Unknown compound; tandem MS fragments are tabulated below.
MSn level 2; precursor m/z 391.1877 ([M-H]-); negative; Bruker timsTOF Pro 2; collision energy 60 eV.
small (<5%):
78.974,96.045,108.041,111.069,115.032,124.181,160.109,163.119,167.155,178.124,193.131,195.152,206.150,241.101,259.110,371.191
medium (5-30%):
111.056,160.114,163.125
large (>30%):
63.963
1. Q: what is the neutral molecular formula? C18H30F2N2O3S
2. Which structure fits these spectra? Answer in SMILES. O=C1C(NS(=O)(=O)CC2CCCCC2(F)F)CCCN1C1CCCCC1
